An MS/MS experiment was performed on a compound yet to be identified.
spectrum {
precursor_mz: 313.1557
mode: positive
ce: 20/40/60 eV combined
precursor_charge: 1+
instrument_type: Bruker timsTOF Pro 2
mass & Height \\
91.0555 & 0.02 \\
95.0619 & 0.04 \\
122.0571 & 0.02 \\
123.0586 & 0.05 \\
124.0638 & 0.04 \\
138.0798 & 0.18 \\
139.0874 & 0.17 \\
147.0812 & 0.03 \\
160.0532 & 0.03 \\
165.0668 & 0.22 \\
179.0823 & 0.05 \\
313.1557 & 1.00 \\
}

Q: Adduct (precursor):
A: [M+H]+
Q: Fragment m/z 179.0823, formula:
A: C9H11N2O2+
Q: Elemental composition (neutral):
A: C18H20N2O3
Q: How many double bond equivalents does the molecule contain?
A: 10
Q: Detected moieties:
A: amide, methoxy, benzene ring, pyridine
Q: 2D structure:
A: c1(=O)cc(C)c(NC(=O)C2CC2c2ccccc2OC)cn1C
Q: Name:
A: N-(1,4-dimethyl-6-oxo-1,6-dihydropyridin-3-yl)-2-(2-methoxyphenyl)cyclopropane-1-carboxamide
